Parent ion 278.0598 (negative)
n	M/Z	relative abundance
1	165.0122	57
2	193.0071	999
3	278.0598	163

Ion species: [M-H]-
Candidate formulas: C8H17F3NO2PS (+0.4 ppm), C10H15FNO5P (-0.4 ppm), C11H15ClFNO4 (-1.0 ppm), C12H13N3O3S (-2.5 ppm), C14H14ClNO3 (+3.1 ppm); 20 CHNOPSFCl formulas within 5 ppm
Molecular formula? C12H13N3O3S
Structure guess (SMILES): CC(C)NC(=O)Nc1nc2cc3c(cc2s1)OCO3
MS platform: Orbitrap ID-X
Which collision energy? 20% (normalized)
